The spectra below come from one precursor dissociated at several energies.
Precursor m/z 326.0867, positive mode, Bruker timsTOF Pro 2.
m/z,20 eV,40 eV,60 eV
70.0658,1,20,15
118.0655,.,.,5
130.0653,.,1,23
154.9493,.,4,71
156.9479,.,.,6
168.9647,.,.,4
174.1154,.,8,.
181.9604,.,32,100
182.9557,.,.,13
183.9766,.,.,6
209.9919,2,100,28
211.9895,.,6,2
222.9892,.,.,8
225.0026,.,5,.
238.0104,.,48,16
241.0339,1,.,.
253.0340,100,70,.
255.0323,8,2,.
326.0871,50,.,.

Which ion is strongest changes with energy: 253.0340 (C11H14BrN2+) at the low end, 181.9604 (C7H5BrN+) at the high end.
{"adduct": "[M+H]+", "formula": "C14H20BrN3O", "smiles": "C1CN(CCC(=O)NC)CCN1c1cccc(Br)c1"}
